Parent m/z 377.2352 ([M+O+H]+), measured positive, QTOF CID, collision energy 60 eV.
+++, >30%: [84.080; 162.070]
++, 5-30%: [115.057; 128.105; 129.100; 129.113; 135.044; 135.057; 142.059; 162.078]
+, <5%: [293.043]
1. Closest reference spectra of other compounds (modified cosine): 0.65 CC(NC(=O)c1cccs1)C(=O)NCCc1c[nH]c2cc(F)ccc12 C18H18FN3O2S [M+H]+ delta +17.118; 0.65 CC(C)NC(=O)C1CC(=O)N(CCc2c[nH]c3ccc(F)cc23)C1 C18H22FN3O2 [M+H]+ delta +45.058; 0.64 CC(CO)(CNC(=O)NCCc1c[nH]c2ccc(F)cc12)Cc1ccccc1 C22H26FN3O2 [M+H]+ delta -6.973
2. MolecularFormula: C20H29FN4O
3. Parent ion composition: C20H30FN4O2+
4. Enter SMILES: CCN(CCCN1CCCC1)C(=O)NCCc1c[nH]c2ccc(F)cc12
